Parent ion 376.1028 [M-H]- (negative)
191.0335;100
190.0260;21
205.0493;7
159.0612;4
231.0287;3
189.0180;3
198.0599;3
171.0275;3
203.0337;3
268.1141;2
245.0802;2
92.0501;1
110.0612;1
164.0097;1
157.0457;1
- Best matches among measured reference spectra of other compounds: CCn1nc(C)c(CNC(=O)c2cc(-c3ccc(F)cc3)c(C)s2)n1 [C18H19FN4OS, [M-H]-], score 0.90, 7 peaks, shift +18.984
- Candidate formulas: C19H20FNO4S (+1.0 ppm), C17H22F3NOS2 (+1.6 ppm), C11H24NO11P (+3.7 ppm), C14H16ClN9O2 (-3.9 ppm); 117 CHNOPSFCl formulas within 10 ppm
- Deduce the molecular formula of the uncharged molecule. C19H20FNO4S
- Fragment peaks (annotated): 231.0287 C13H8FOS-, 191.0335 C11H8FS-, 190.0260 C11H7FS-
- Number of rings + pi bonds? 10
- Contained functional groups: carboxylic acid, amide, benzene ring, thiophene, aryl fluoride
- Please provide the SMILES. Cc1sc(C(=O)N(CC(=O)O)C2CCOCC2)cc1-c1ccc(F)cc1
- Instrument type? Bruker timsTOF Pro 2
- Collision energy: 40 eV
- CCS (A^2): 193.4
